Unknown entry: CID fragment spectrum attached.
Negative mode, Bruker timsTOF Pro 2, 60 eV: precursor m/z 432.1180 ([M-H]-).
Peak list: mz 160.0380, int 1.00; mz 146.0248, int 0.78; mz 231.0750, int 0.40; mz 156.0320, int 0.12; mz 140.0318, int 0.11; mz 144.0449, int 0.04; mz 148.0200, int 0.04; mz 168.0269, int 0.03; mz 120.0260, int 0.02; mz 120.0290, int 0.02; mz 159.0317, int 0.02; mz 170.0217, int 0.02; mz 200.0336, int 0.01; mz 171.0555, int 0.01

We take [M-H]-, so the intact neutral weighs 432.1180 + 1.0073 = 433.1253 Da.
We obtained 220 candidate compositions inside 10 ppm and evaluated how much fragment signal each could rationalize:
C21H18F3N3O4 +0.8 ppm, 100%
C16H16FN9O5 -1.3 ppm, 100%
C15H20FN5O9 +1.8 ppm, 100%
C18H19F4N3O5 -1.9 ppm, 100%
The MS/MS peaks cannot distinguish C21H18F3N3O4 from C16H16FN9O5. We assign C21H18F3N3O4 (+0.8 ppm error, RDBE 13).
Main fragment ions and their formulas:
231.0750 C10H10F3N2O-, loss of C11H7NO3
160.0380 C7H5F3N-, loss of C14H12N2O4
148.0200 C8H3FNO-, loss of C13H14F2N2O3
146.0248 C8H4NO2-, loss of C13H13F3N2O2
144.0449 C9H6NO-, loss of C12H11F3N2O3
140.0318 C7H4F2N-, loss of C14H13FN2O4
Candidate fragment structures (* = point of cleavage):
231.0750 *N(C)CC(=O)Nc1ccccc1C(F)(F)F
160.0380 *Nc1ccccc1C(F)(F)F
146.0248 *N1C(=O)c2ccccc2C1=O
With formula C21H18F3N3O4, the structure that explains the spectrum is CC(C(=O)N(C)CC(=O)Nc1ccccc1C(F)(F)F)N1C(=O)c2ccccc2C1=O.
